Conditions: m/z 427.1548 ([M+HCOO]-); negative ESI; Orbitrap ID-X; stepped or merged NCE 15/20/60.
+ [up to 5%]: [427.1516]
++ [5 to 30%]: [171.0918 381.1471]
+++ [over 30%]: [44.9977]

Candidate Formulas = C24H24F2S (-0.2 ppm), C21H23ClN4O (+1.5 ppm), C15H24F6O4 (-3.4 ppm), C19H27FN2OS2 (+4.5 ppm); 52 CHNOPSFCl formulas within 5 ppm
Formula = C21H23ClN4O
Neutral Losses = CH2O2 (formic acid from the adduct) to 381.1471
Smiles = Cc1nn(CCNC(=O)NCc2ccc(Cl)cc2)c(C)c1-c1ccccc1
